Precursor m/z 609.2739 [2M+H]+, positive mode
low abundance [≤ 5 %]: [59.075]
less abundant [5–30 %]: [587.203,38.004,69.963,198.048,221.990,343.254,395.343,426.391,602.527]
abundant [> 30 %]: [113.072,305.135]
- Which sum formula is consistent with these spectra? C15H17FN4O2
- Which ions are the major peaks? 113.072 C5H9N2O+, 38.004 C2N+
- Groups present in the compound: lactam, tertiary amine, benzene ring, piperazine, aryl fluoride
- SMILES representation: Cc1cc(F)ccc1Cc1noc(CN2CCNC(=O)C2)n1
- Instrument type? Bruker timsTOF Pro 2
- Energy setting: 40 eV
- Collision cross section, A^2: 221.6
